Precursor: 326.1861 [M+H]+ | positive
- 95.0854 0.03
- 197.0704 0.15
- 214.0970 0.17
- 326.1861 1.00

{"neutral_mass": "325.1790", "candidate_formulas": "C19H23N3O2 (-0.6 ppm), C16H27ClF3N (+1.3 ppm), C14H24ClN7 (+2.0 ppm), C14H23F4N3O (+3.4 ppm), C13H29Cl2N5 (-3.6 ppm); 13 CHNOPSFCl formulas within 5 ppm", "formula": "C19H23N3O2", "fragments": "214.0970 C12H12N3O+, 197.0704 C12H9N2O+, 95.0854 C7H11+", "smiles": "Cc1nc(-c2ccccc2)ncc1C(=O)NC1CCC(CO)CC1", "instrument": "Orbitrap ID-X", "collision_energy": "20% (normalized)"}
